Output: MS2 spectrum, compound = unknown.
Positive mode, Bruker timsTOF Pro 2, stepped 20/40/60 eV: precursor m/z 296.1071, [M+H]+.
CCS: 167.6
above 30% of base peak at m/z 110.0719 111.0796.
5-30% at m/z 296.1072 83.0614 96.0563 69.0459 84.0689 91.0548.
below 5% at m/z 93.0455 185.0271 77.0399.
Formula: C13H17N3O3S
Assigned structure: COc1ccc(C)cc1S(=O)(=O)N(C)c1cnn(C)c1
